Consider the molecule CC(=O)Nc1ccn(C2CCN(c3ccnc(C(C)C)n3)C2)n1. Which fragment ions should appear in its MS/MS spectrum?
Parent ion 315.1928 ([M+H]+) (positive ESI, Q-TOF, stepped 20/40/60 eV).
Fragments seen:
79.0294	4
94.0657	11
121.0767	12
150.1034	3
174.1034	13
175.1106	10
190.1346	100
315.1935	88
